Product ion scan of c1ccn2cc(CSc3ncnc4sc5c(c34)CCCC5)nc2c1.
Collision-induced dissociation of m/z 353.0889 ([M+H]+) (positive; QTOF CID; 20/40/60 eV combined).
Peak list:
78.034,63
105.045,292
131.061,999 C8H7N2+
353.090,469 C18H17N4S2+
